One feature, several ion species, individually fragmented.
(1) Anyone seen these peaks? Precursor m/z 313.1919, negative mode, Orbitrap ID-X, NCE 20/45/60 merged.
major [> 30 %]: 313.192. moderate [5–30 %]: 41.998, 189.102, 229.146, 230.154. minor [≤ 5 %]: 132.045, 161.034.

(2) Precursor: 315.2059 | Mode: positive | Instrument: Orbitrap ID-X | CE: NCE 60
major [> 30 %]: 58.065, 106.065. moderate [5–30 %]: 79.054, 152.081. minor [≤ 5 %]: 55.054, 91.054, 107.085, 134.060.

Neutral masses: 314.1992 from 313.1919 as [M-H]-, 314.1986 from 315.2059 as [M+H]+.
Molecular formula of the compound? C19H26N2O2
Write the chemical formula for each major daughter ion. from the [M+H]+ precursor, 134.060 C8H8NO+, 106.065 C7H8N+, 79.054 C6H7+, 58.065 C3H8N+, 55.054 C4H7+
Proposed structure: C(=O)(Cc1ccc(NC(=O)CCC2CCCC2)cc1)NC1CC1
